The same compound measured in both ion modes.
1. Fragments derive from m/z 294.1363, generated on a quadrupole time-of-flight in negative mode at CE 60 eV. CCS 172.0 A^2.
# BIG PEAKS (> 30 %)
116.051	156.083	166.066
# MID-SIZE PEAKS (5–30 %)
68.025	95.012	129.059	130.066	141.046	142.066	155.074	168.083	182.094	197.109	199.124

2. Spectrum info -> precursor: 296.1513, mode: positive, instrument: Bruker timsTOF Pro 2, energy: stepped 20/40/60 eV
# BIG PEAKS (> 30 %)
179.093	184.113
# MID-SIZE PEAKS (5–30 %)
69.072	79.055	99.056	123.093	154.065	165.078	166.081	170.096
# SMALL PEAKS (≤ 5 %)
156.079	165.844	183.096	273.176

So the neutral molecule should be 295.1436 from 294.1363 as [M-H]-, 295.1440 from 296.1513 as [M+H]+.
FORMULA: C16H17N5O
FRAGMENTS: from the [M+H]+ precursor, 184.113 C13H14N+, 179.093 C8H11N4O+, 170.096 C12H12N+, 165.078 C7H9N4O+, 69.072 C5H9+
SMILES: O=C(c1c[nH]nn1)N1CCCCC1c1cc2ccccc2[nH]1
